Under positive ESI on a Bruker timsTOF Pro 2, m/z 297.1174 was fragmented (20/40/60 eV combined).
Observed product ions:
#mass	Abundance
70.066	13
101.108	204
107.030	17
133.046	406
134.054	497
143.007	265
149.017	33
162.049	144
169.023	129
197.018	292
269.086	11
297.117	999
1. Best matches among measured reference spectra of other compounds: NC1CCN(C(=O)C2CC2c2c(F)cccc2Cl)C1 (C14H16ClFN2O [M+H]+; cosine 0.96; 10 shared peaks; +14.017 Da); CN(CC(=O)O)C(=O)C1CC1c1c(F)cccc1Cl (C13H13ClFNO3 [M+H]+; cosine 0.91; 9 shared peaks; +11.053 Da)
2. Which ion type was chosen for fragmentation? [M+H]+
3. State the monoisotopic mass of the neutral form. 296.1092
4. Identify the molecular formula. C15H18ClFN2O
5. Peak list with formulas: 197.018 C10H7ClFO+, 134.054 C9H7F+, 133.046 C9H6F+
6. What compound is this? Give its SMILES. CN(C(=O)C1CC1c1c(F)cccc1Cl)C1CCNC1
7. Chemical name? 2-(2-chloro-6-fluorophenyl)-N-methyl-N-(pyrrolidin-3-yl)cyclopropane-1-carboxamide
